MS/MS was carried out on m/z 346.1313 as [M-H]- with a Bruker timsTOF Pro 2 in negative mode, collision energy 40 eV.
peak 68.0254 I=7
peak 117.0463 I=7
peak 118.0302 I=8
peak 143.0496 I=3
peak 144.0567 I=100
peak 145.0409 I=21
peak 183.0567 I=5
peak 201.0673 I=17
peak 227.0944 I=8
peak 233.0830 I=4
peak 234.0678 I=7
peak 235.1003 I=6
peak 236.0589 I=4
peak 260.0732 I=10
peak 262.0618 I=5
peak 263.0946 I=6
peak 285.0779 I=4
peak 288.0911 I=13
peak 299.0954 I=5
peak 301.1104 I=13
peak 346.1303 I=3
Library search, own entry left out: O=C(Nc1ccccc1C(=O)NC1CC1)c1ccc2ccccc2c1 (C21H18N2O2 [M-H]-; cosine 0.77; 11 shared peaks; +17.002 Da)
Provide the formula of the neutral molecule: C19H17N5O2
Fragment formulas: 288.0911 C16H10N5O-; 260.0732 C17H10NO2-; 201.0673 C11H9N2O2-; 145.0409 C8H5N2O-; 144.0567 C8H6N3-
Which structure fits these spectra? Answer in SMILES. n1cncn1-c1ccc(C(=O)Nc2ccccc2C(=O)NC2CC2)cc1
